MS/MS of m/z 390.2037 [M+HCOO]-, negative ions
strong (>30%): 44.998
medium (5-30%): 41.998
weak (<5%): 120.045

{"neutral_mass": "345.2052", "formula": "C19H27N3O3", "diagnostic_ions": "41.998 = cyanate", "groups": "amide, alcohol, tertiary amine, benzene ring, piperidine", "smiles": "NC(=O)c1cccc(C(=O)NC2CCN(C3CCCCC3O)CC2)c1", "instrument": "Orbitrap ID-X", "collision_energy": "NCE 60%"}
